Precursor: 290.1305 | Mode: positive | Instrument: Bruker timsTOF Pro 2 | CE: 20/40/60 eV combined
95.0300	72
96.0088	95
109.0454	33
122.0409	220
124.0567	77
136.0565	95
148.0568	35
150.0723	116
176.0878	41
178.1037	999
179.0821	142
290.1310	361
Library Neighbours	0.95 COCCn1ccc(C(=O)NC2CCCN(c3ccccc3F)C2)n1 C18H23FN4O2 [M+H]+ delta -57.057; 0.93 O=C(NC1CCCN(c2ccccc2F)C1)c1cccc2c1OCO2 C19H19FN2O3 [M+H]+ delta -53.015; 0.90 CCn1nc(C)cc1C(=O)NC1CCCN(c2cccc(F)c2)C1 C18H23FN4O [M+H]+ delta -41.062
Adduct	[M+H]+
Neutral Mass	289.1227
Formula	C15H16FN3O2
Fragments	179.0821 C9H11N2O2+, 178.1037 C11H13FN+, 122.0409 C7H5FN+
Smiles	O=C(NC1CCCN(c2ccccc2F)C1)c1ccon1
Name	N-[1-(2-fluorophenyl)piperidin-3-yl]-1,2-oxazole-3-carboxamide
